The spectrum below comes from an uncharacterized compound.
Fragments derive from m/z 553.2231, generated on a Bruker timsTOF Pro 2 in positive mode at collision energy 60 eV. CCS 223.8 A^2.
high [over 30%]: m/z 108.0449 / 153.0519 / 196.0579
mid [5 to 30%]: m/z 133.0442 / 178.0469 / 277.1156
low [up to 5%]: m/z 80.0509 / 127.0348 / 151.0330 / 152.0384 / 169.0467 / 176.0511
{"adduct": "[2M+H]+", "precursor_ion": "C30H29F4N4O2+", "fragments": "176.0511 C10H7FNO+; 133.0442 C9H6F+; 108.0449 C6H6NO+", "formula": "C15H14F2N2O", "groups": "amide; benzene ring; aryl fluoride", "smiles": "Cc1[nH]ccc1C(=O)N1CCc2c(F)ccc(F)c2C1", "name": "5,8-difluoro-2-(2-methyl-1H-pyrrole-3-carbonyl)-1,2,3,4-tetrahydroisoquinoline"}
